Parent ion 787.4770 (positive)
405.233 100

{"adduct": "[2M+Na]+", "formula": "C21H32F2N2O2", "instrument": "Bruker timsTOF Pro 2", "collision_energy": "60 eV", "ccs": "275.4"}
